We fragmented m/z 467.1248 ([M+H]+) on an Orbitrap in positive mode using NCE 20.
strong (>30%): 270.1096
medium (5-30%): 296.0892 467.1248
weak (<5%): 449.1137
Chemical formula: C22H21F3N2O4S
Annotate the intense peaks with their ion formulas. 296.0892 C15H13F3NO2+, 270.1096 C14H15F3NO+
To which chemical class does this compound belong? Anilides
Which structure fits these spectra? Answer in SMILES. Cc1c(C(=O)Nc2ccc(S(C)(=O)=O)cc2)cn(CCO)c1-c1ccccc1C(F)(F)F
Library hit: Esaxerenone
